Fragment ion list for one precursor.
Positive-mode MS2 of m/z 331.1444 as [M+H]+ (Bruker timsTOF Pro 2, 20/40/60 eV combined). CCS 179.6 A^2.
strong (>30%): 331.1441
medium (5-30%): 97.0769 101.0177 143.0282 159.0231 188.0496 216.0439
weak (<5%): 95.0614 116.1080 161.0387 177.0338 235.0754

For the [M+H]+ case the neutral comes to 331.1444 - 1.0073 = 330.1371 Da.
The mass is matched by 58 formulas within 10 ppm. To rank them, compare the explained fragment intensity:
C13H22N4O4S +2.9 ppm, 100%
C12H20FN6O2P +0.6 ppm, 95%
C10H20F2N4O6 +6.2 ppm, 95%
Chosen: C13H22N4O4S. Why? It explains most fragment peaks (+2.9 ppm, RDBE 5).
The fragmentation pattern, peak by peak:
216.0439 C7H10N3O3S+, loss of C6H13NO
188.0496 C6H10N3O2S+, loss of C7H13NO2
143.0282 C5H7N2OS+, loss of C8H16N2O3
116.1080 C6H14NO+, loss of C7H9N3O3S
101.0177 C3H5N2S+, loss of C10H18N2O4
97.0769 C5H9N2+, loss of C8H14N2O4S
95.0614 C5H7N2+, loss of C8H16N2O4S
Which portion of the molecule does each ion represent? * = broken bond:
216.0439 *C(=O)CNS(=O)(=O)c1cn(C)c(C)n1
188.0496 *CNS(=O)(=O)c1cn(C)c(C)n1
116.1080 *N1CCOC(CC)C1
97.0769 *c1cn(C)c(C)n1
The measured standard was N-[2-(2-ethylmorpholin-4-yl)-2-oxoethyl]-1,2-dimethyl-1H-imidazole-4-sulfonamide (C13H22N4O4S), SMILES CCC1CN(C(=O)CNS(=O)(=O)c2cn(C)c(C)n2)CCO1.
